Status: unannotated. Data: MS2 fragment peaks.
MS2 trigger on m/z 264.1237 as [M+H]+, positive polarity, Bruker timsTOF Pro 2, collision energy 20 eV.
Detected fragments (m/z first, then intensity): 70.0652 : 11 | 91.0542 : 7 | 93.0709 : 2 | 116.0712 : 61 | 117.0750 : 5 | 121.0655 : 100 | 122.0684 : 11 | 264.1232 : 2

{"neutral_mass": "263.1158", "precursor_ion": "C14H18NO4+", "diagnostic_ions": "91.0542 = benzyl/tropylium", "formula": "C14H17NO4", "groups": "carboxylic acid, amide, methoxy, benzene ring", "smiles": "COc1ccccc1CC(=O)N(CC(=O)O)C1CC1", "name": "2-[N-cyclopropyl-2-(2-methoxyphenyl)acetamido]acetic acid"}
